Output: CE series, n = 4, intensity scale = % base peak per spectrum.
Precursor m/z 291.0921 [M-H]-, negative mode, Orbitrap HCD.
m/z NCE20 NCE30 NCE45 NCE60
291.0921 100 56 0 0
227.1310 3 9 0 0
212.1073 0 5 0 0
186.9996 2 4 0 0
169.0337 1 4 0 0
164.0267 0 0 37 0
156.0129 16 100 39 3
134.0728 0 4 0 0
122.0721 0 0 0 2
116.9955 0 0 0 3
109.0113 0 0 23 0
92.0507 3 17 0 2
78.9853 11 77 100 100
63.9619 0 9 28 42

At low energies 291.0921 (C13H15N4O2S-) dominates the spectrum; 78.9853 (CH3O2S-) does so at high energies.
1. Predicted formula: C13H16N4O2S
2. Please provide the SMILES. CCc1cc(NCc2ccc(S(C)(=O)=O)nc2)ncn1
